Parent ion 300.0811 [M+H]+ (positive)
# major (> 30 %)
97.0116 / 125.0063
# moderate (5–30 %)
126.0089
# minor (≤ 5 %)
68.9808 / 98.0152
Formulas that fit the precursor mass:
C10H16F3N3S2 (+0.2 ppm), C12H11F6NO (-2.2 ppm), C9H12F3N3O5 (+3.1 ppm), C15H13N3O2S (+3.3 ppm), C11H19ClFNO3S (-6.7 ppm); 49 CHNOPSFCl formulas within 10 ppm
Molecular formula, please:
C15H13N3O2S
Peak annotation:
97.0116 C5H5S+
Report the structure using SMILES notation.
CC(=O)Nc1ccc(-c2noc(-c3cscc3C)n2)cc1
Name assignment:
N-{4-[5-(4-methylthiophen-3-yl)-1,2,4-oxadiazol-3-yl]phenyl}acetamide
Instrument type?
Bruker timsTOF Pro 2
Energy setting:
60 eV
CCS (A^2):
237.1
